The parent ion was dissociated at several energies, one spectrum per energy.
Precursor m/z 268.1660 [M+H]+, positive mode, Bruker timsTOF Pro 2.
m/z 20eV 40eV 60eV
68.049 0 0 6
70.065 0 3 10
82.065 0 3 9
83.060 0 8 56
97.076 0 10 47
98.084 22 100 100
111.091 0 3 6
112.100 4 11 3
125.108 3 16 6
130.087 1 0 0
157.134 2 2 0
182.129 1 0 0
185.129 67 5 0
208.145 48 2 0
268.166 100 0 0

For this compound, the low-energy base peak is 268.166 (C13H22N3O3+) and the high-energy base peak is 98.084 (C5H10N2+).
What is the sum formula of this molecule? C13H21N3O3
Connectivity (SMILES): N1(C(C)C(=O)OC)CCN(Cc2cc(C)on2)CC1
